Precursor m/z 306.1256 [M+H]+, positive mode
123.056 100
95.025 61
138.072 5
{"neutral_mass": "305.1176", "formula": "C15H16FN3O3", "fragments": "138.072 C8H9FN+", "smiles": "CCn1cc(C(=O)NC(Cc2ccc(F)cc2)C(=O)O)cn1", "instrument": "Bruker timsTOF Pro 2", "collision_energy": "stepped 20/40/60 eV", "ccs": "166.1"}
